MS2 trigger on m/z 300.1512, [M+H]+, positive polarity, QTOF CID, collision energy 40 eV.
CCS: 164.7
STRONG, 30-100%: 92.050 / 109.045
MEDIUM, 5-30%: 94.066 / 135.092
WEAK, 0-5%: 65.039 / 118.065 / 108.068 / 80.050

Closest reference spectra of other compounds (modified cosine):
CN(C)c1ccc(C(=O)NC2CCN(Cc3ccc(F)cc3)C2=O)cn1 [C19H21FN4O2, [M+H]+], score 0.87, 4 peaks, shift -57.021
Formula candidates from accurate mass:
C17H18FN3O (+1.8 ppm), C15H23FNO2P (-3.7 ppm), C12H24F2NO3P (-7.6 ppm); 26 CHNOPSFCl formulas within 10 ppm
Molecular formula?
C17H18FN3O
Assign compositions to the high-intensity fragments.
135.092 C8H11N2+; 109.045 C7H6F+; 94.066 C6H8N+; 92.050 C6H6N+
Annotation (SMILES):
O=C1C(NCc2cccnc2)CCN1Cc1ccc(F)cc1
